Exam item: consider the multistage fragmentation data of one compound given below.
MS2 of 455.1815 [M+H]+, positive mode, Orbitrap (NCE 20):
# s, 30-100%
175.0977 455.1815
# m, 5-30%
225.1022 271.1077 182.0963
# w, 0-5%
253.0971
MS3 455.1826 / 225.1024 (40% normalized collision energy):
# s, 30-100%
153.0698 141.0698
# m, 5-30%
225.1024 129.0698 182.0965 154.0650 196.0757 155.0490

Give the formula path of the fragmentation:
C25H23N6O3+, minus C11H10N4O2 gives C14H13N2O+
{"formula": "C25H22N6O3", "smiles": "Cc1nc(-c2ccc(NC(=O)CN3C(=O)NC(C)(c4ccc5ccccc5c4)C3=O)cc2)n[nH]1"}
